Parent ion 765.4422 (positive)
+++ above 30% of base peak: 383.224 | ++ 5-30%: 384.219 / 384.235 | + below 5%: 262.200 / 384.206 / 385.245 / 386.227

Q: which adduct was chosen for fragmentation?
[2M+H]+
Exact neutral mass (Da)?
382.2169
Formula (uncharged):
C22H27FN4O
Looking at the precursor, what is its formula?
C44H55F2N8O2+
MS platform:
Bruker timsTOF Pro 2
CE:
20 eV
Collision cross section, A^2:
273.5
